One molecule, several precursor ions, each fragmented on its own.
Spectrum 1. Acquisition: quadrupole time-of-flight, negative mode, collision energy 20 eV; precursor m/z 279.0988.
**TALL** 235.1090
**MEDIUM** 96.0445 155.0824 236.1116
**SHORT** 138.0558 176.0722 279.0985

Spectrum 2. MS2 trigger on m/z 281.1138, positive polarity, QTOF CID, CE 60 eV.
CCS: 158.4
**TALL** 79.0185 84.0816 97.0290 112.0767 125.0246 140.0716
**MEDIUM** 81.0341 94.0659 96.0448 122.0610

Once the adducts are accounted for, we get 280.1061 from 279.0988 as [M-H]-; 280.1065 from 281.1138 as [M+H]+.
{"formula": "C13H16N2O5", "fragments": "from the [M-H]- precursor, 235.1090 C12H15N2O3-, 155.0824 C7H11N2O2-, 96.0445 C5H6NO-", "smiles": "N(Cc1ccc(C(=O)O)o1)C(=O)C1CCN(C)C(=O)C1"}
